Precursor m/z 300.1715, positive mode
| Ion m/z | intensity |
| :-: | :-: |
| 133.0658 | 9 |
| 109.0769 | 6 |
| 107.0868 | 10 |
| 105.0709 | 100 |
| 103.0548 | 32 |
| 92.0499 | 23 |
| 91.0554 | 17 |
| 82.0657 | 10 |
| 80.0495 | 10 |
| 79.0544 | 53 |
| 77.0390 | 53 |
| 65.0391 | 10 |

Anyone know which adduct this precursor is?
[M+H]+
Monoisotopic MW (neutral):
299.1634
Q: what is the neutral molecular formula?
C17H21N3O2
Groups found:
amide, benzene ring
Tentative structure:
c1cc(C)cc(C(=O)NC(C)(c2noc(C)n2)C2CC2)c1C
Instrument:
Bruker timsTOF Pro 2
Collision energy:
60 eV
Collision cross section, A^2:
171.3
